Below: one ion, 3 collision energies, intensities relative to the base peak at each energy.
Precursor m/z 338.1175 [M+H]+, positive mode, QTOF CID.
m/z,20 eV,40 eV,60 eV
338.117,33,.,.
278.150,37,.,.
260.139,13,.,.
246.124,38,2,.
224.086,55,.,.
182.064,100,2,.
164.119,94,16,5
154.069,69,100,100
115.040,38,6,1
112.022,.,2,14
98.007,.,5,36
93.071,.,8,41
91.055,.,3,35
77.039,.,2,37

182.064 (C9H12NOS+) dominates at low energy and 154.069 (C8H12NS+) at high energy.
FORMULA	C15H19N3O4S
SMILES	COC(=O)CCc1nc(Cn2c3c(sc2=O)CCCCC3)no1
